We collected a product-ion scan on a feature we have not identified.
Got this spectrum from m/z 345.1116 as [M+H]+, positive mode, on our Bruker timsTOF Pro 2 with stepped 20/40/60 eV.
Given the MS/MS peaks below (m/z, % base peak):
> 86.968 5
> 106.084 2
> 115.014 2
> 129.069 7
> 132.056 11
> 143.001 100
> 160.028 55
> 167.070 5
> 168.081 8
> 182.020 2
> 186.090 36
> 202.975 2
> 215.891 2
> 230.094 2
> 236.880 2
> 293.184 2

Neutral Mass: 344.1040
Precursor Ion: C17H18ClN4O2+
Fragments: 186.090 C12H12NO+, 168.081 C12H10N+, 160.028 C5H7ClN3O+, 143.001 C5H4ClN2O+, 129.069 C10H9+
Formula: C17H17ClN4O2
Smiles: Cn1cc(Cl)c(C(=O)NC2(c3cccc(C#N)c3)CCOCC2)n1
